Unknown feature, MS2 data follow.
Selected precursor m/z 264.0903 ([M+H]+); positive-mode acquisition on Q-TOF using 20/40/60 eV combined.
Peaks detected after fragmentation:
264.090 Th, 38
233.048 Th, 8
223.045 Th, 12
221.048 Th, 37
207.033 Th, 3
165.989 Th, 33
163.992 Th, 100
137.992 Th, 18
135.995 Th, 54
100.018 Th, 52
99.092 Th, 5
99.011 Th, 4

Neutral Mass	263.0825
Precursor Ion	C13H15ClN3O+
Fragments	221.048 C11H10ClN2O+, 135.995 C7H3ClN+, 100.018 C7H2N+
Formula	C13H14ClN3O
Rdbe	8
Groups	amide, tertiary amine, nitrile, benzene ring, piperazine, aryl chloride
Smiles	c1c(C(=O)N2CCN(C)CC2)ccc(Cl)c1C#N
